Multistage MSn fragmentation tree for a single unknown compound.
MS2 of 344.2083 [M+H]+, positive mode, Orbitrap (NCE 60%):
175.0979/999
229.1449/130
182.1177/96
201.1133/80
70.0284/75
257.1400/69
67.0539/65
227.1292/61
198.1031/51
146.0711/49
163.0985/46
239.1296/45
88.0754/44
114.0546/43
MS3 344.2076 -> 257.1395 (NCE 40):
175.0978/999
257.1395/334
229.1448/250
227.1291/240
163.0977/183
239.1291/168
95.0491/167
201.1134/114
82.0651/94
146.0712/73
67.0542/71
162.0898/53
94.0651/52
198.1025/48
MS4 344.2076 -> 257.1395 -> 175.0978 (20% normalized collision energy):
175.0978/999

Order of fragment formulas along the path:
C18H26N5O2+ -(C4H9NO)-> C14H17N4O+ -(C5H6O)-> C9H11N4+
Formula: C18H25N5O2
Smiles: CCc1c[nH]c2ncnc(N3CCC(C(=O)N4CCOCC4)CC3)c12
